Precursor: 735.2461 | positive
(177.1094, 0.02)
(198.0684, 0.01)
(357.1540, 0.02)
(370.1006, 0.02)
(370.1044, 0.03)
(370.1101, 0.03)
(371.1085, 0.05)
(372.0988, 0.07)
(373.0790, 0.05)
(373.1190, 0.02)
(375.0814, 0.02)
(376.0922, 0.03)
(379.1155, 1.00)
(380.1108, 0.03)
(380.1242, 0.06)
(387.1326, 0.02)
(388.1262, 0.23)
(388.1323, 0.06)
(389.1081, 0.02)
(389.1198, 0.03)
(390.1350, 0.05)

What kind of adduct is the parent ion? [2M+Na]+
What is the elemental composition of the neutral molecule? C21H16N4O2
Best-matching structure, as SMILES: c1cncc(-c2noc(C3CC(=O)N(c4cccc5ccccc45)C3)n2)c1
MS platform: Bruker timsTOF Pro 2
Collision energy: 40 eV
CCS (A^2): 255.6
